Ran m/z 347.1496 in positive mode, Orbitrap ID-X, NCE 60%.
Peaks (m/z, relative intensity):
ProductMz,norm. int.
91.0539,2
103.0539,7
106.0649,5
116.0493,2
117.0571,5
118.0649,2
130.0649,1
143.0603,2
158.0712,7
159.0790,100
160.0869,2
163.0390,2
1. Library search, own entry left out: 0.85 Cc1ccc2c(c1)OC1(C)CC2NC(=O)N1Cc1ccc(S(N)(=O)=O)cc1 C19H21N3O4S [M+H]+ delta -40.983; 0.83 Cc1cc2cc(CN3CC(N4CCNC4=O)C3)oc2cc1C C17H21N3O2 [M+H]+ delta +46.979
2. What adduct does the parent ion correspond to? [M+H]+
3. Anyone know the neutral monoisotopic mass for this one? 346.1430
4. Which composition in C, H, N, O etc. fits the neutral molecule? C20H18N4O2
5. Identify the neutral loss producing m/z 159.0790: C11H10NO2
6. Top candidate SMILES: CC(=O)N1c2nc(-c3ccccc3)cn2N(C(C)=O)C1c1ccccc1
